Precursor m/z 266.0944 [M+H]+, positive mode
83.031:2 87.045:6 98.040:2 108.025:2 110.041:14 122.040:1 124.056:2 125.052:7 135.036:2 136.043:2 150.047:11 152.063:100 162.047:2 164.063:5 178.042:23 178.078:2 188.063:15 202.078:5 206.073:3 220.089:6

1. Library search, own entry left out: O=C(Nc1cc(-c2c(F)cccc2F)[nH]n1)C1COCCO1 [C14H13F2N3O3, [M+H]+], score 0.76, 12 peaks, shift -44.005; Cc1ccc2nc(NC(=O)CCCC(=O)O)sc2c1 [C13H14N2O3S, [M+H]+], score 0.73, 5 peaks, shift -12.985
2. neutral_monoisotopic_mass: 265.0863
3. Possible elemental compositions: C12H12FN3O3 (+3.2 ppm), C10H9F2N7 (-6.1 ppm), C8H16F4NO2P (+6.2 ppm), C7H13ClFN7O (+6.4 ppm); 24 CHNOPSFCl formulas within 10 ppm
4. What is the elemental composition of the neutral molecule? C12H12FN3O3
5. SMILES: O=C(O)CCCC(=O)Nc1n[nH]c2cc(F)ccc12
6. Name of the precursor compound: 4-[(6-fluoro-1H-indazol-3-yl)carbamoyl]butanoic acid
7. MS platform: Bruker timsTOF Pro 2
8. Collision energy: 40 eV
9. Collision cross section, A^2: 156.2
